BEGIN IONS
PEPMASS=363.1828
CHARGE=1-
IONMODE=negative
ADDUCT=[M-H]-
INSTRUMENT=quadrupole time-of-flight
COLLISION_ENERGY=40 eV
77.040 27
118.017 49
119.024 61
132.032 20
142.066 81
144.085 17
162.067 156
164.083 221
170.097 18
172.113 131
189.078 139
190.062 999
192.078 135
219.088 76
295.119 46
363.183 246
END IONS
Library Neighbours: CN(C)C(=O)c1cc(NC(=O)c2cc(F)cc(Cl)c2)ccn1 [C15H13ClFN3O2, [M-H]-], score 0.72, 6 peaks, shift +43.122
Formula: C21H24N4O2
Precursor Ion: C21H23N4O2-
Rdbe: 12
Groups: amide; urea; benzene ring; pyridine
Smiles: CN(C)C(=O)c1cc(NC(=O)N2CC3(CCC3)C2c2ccccc2)ccn1
Name: N-[2-(dimethylcarbamoyl)pyridin-4-yl]-1-phenyl-2-azaspiro[3.3]heptane-2-carboxamide
